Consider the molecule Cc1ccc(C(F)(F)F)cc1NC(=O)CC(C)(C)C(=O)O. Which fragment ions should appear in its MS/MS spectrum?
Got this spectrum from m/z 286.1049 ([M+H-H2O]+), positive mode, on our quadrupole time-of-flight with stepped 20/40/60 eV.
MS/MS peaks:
99.023:5 109.045:78 119.029:13[C8H4F+] 124.056:5 127.036:15[C7H5F2+] 139.036:9[C8H5F2+] 159.042:86[C8H6F3+] 174.053:100[C8H7F3N+] 202.048:100[C9H7F3NO+] 216.100:35[C11H13F3N+] 258.111:50[C13H15F3NO+] 286.105:29[C14H15F3NO2+]
Collision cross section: 164.0
